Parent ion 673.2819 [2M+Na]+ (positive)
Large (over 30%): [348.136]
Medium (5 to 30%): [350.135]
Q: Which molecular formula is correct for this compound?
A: C15H23N3O3S
Q: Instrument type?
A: Bruker timsTOF Pro 2
Q: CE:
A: 40 eV
Q: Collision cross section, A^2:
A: 254.2
